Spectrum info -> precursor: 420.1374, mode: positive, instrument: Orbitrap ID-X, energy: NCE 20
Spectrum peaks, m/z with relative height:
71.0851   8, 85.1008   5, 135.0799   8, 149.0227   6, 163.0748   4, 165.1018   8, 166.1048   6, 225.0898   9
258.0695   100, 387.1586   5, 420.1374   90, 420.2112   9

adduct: [M+H]+
precursor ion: C23H22N3O3S+
fragments: 387.1586 C23H21N3O3+, 258.0695 C13H12N3OS+
formula: C23H21N3O3S
smiles: COc1cccc(CCC(=O)Nc2ccc3c(c2)Sc2ncccc2C(=O)N3C)c1
name: 3-(3-methoxyphenyl)-N-(6-methyl-5-oxo-5,6-dihydropyrido[2,3-b][1,5]benzothiazepin-9-yl)propanamide
